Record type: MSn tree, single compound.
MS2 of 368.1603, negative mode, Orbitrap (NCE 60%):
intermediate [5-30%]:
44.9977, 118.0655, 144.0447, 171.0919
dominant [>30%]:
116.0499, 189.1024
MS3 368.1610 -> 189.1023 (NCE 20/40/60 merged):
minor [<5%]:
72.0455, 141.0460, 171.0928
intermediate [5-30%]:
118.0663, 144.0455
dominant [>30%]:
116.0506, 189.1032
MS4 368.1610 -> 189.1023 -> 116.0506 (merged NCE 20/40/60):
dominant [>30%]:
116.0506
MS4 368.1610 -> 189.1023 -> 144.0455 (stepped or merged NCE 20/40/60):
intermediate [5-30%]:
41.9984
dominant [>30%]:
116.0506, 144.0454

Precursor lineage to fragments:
C20H22N3O4- -(C9H9NO3)-> C11H13N2O- -(C3H7NO)-> C8H6N-
C20H22N3O4- -(C9H9NO3)-> C11H13N2O- -(C2H7N)-> C9H6NO-
How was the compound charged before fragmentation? [M+HCOO]-. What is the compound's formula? C19H21N3O2. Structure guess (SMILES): CCNC(=O)C1Cc2ccccc2N1C(=O)NCc1ccccc1.
